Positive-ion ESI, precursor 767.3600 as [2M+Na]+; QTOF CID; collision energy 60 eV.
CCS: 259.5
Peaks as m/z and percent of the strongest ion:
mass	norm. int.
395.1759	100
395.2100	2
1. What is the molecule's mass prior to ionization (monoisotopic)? 372.1849
2. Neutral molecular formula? C21H25FN2O3
3. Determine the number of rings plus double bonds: 10
